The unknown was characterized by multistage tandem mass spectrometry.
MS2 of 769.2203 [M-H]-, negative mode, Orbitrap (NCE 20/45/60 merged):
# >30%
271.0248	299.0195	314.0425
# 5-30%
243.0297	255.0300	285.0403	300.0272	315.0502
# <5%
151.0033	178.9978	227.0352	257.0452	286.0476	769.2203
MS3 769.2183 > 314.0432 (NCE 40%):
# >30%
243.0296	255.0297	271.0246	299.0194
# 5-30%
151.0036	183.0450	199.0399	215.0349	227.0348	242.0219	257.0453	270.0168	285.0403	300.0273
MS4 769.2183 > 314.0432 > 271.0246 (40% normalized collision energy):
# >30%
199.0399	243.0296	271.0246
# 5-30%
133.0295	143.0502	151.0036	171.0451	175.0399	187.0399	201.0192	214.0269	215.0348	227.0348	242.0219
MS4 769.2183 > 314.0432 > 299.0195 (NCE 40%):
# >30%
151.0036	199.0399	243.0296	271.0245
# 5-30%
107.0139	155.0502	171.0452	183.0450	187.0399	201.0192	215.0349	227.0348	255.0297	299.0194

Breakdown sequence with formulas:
C34H41O20- -(C18H31O13)-> C16H10O7- -(C2H3O)-> C14H7O6-
C34H41O20- -(C18H31O13)-> C16H10O7- -(CH3)-> C15H7O7-
1. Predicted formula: C34H42O20
2. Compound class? Flavonoid glycosides
3. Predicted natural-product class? Shikimates and Phenylpropanoids; Flavonoids
4. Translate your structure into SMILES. COc1cc(-c2oc3cc(O)cc(O)c3c(=O)c2OC2OC(COC3OC(C)C(O)C(O)C3O)C(O)C(O)C2OC2OC(C)C(O)C(O)C2O)ccc1O
5. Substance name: Typhaneoside
6. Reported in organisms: Calendula officinalis
